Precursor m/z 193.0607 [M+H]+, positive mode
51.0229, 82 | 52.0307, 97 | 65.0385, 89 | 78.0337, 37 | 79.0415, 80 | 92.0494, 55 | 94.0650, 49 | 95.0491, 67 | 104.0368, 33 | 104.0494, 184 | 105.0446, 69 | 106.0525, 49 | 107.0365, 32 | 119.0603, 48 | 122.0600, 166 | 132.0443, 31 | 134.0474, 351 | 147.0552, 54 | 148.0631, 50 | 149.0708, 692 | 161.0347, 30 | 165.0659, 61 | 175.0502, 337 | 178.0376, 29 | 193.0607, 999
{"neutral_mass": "192.0535", "formula": "C9H8N2O3", "precursor_ion": "C9H9N2O3+", "groups": "carboxylic acid, phenol, benzene ring, pyrazole", "smiles": "Cn1ncc2cc(C(=O)O)cc(O)c21", "name": "7-hydroxy-1-methyl-1H-indazole-5-carboxylic acid", "instrument": "Orbitrap ID-X, MSn scans merged into one pseudo-MS2", "collision_energy": "NCE 20/30/40/45/60 merged"}
